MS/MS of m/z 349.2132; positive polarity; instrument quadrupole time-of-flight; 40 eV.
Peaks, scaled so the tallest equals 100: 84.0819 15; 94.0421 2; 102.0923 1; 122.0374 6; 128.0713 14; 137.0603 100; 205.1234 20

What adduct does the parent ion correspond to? [M+H]+. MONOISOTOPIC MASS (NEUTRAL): 348.2049. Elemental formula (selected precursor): C19H29N2O4+. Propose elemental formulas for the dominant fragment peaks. 205.1234 C13H17O2+; 137.0603 C8H9O2+; 128.0713 C6H10NO2+; 122.0374 C7H6O2+; 84.0819 C5H10N+. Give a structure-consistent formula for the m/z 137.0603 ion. C8H9O2+. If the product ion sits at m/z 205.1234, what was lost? C6H12N2O2. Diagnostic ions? 84.0819 = tetrahydropyridinium (piperidine type). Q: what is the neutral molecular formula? C19H28N2O4. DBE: 7. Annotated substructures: alcohol, methoxy, urea, benzene ring, piperidine. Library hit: N-{[3-(cyclopentyloxy)-4-methoxyphenyl]methyl}-3-hydroxypiperidine-1-carboxamide. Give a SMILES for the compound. COc1ccc(CNC(=O)N2CCCC(O)C2)cc1OC1CCCC1.
